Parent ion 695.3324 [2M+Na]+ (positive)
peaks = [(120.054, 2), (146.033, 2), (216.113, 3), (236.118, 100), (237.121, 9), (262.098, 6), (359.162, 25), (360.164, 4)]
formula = C15H21FN6O2
groups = tertiary amine, urea, pyrrolidine, pyrazole
smiles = Cc1cc(CN2CC(F)CC2CNC(=O)Nc2ccn(C)n2)on1
instrument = Bruker timsTOF Pro 2
collision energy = 60 eV
ccs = 247.3
